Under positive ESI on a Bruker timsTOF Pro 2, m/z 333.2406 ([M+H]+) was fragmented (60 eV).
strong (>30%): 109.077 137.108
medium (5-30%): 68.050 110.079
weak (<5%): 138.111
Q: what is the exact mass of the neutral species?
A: 332.2325
Q: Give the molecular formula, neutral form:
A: C17H28N6O
Q: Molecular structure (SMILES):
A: CCn1nc(C)c(CN2CCCC(O)(Cc3nncn3C)C2)c1C
